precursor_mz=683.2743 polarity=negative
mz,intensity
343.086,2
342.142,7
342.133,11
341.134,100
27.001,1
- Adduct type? [2M-H]-
- Which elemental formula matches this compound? C16H23FN2O3S
- Fragmentation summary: 341.134 C16H22FN2O3S-
- Instrument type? Bruker timsTOF Pro 2
- Collision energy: 40 eV
- Collision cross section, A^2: 247.4
